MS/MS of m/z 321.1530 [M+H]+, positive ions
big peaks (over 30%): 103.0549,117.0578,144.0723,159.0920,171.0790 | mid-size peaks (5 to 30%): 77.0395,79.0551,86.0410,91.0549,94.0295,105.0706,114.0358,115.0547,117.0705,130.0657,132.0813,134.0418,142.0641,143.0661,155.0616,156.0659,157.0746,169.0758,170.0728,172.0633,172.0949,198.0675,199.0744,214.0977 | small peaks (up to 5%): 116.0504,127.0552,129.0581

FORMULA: C16H18F2N4O
NAME: N-[1-(2,4-dimethylphenyl)-1H-pyrazol-4-yl]-3,3-difluoropyrrolidine-1-carboxamide
SMILES: Cc1ccc(-n2cc(NC(=O)N3CCC(F)(F)C3)cn2)c(C)c1
INSTRUMENT: Bruker timsTOF Pro 2
COLLISION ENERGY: 60 eV
CCS: 182.2
